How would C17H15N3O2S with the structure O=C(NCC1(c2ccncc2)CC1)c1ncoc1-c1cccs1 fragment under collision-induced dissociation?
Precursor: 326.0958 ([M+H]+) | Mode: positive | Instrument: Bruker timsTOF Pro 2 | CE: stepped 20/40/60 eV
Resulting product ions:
high (over 30%): 117.0576 [C8H7N+] 122.0062 [C6H4NS+] 130.0655 [C9H8N+] 132.0813 [C9H10N+] 177.9963 [C8H4NO2S+] 326.0967 [C17H16N3O2S+]. mid (5 to 30%): 94.9952 104.0500 [C7H6N+] 110.9904 150.0011 [C7H4NOS+] 195.0234. low (up to 5%): 77.0387 90.0463 [C7H6+] 103.0544 [C8H7+] 105.0701 115.0545 [C9H7+] 120.0810 [C8H10N+] 122.9901 179.9935.
